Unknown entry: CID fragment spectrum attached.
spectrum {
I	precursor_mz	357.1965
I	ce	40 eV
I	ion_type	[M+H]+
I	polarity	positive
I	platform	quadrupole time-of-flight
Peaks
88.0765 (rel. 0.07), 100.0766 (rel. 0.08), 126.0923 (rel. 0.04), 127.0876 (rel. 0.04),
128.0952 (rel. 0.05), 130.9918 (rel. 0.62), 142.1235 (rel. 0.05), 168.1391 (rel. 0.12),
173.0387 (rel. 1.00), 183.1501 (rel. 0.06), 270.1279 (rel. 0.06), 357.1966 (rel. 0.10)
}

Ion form [M+H]+; neutral M computed as 357.1965 - 1.0073 = 356.1892.
Accurate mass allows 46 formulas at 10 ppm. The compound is C16H28N4O3S (+2.8 ppm, 5 rings plus double bonds).
Consistent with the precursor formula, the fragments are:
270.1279 C12H20N3O2S+, loss of morpholine (C4H9NO)
183.1501 C10H19N2O+, loss of C6H10N2O2S
168.1391 C10H18NO+, loss of C6H11N3O2S
142.1235 C8H16NO+, loss of C8H13N3O2S
130.9918 C3H3N2O2S+, loss of C13H26N2O
100.0766 C5H10NO+, loss of C11H19N3O2S; methylene-morpholinium
88.0765 C4H10NO+, loss of C12H19N3O2S
Assign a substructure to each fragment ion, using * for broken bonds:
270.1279 *C1CN(S(=O)(=O)c2cnn(C(C)C)c2)CC1CC
183.1501 *N1CC(CC)C(N2CCOCC2)C1
168.1391 *CC(CC)C(C*)N1CCOCC1
142.1235 *C(CC)C(*)N1CCOCC1
Result: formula C16H28N4O3S, SMILES CCC1CN(S(=O)(=O)c2cnn(C(C)C)c2)CC1N1CCOCC1
